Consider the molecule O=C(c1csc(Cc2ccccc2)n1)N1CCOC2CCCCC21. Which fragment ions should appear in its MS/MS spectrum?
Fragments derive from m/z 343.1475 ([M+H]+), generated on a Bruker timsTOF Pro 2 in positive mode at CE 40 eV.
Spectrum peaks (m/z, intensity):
91.055 8 C7H7+
123.002 4 C5H3N2S+
124.112 2 C8H14N+
134.019 14
174.038 5 C10H8NS+
201.049 26 C11H9N2S+
202.033 100 C11H8NOS+
204.030 6
245.075 23 C13H13N2OS+
246.073 5
